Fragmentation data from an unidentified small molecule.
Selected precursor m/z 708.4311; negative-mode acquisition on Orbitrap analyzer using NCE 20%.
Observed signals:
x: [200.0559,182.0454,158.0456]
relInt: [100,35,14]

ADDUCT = [M-H]-
FORMULA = C38H63NO11
CLASS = Prenol lipids / Triterpenoids
NAME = Fasciculic acid C
SMILES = CC(O)(CC(=O)NCC(=O)O)CC(=O)OC1C(O)CC2(C)C3=C(CCC2C1(C)C)C1(C)CCC(C(CO)CCC(O)C(C)(C)O)C1(C)C(O)C3
